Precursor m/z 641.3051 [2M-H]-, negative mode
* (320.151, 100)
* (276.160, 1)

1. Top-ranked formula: C17H23NO5
2. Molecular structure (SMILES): CCCOc1ccc(C(=O)N2CCC(C(=O)O)C2)cc1OCC
3. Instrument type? Bruker timsTOF Pro 2
4. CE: 20 eV
5. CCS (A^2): 247.5
